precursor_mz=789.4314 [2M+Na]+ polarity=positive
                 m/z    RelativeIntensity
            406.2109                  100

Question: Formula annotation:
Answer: C22H29N3O3
Question: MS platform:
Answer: Bruker timsTOF Pro 2
Question: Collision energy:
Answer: 40 eV
Question: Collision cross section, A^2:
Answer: 278.7
